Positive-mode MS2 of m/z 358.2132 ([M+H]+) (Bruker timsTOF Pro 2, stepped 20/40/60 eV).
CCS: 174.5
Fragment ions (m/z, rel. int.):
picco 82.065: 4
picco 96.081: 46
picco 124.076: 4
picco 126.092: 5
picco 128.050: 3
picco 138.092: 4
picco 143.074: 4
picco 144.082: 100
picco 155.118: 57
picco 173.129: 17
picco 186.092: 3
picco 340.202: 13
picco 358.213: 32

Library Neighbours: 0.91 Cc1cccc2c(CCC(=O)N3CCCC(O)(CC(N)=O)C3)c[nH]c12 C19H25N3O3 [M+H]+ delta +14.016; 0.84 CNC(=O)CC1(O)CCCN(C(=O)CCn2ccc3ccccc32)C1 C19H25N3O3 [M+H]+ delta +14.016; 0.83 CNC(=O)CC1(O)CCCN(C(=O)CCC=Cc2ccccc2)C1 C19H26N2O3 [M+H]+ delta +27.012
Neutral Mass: 357.2052
Formula: C20H27N3O3
Smiles: CNC(=O)CC1(O)CCCN(C(=O)CCc2cn(C)c3ccccc23)C1
